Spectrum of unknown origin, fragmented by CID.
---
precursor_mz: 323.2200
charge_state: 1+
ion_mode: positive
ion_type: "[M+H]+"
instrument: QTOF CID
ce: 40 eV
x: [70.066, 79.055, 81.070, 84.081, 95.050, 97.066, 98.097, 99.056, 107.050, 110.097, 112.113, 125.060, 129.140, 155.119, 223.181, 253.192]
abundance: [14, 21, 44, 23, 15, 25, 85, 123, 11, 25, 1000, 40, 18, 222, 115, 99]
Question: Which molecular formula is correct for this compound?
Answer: C15H26N6O2
Question: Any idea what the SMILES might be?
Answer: CC1CCC(CNC(=O)CC2(n3cnnn3)CCOCC2)N1C
